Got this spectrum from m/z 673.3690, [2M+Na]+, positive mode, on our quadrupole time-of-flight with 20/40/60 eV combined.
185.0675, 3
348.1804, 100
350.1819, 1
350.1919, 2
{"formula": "C18H23N5O", "precursor_ion": "C36H46N10NaO2+", "fragments": "348.1804 C18H23N5NaO+", "groups": "benzene ring, pyrimidine", "smiles": "n12ncnc1nc(C)c(C)c2NCc1ccccc1COC(C)C"}
